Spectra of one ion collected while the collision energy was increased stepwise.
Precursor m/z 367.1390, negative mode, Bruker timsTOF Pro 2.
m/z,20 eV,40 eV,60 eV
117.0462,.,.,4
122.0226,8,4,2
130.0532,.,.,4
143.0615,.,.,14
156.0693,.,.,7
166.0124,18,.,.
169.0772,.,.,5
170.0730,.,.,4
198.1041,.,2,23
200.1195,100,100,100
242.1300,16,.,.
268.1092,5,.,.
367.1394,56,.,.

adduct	[M-H]-
fragments	242.1300 C14H16N3O-; 200.1195 C12H14N3-; 198.1041 C12H12N3-; 166.0124 C5H3F3NO2-; 143.0615 C9H7N2-
formula	C17H19F3N4O2
smiles	O=C(CC(=O)N1CCC(c2nc3ccccc3[nH]2)CC1)NCC(F)(F)F
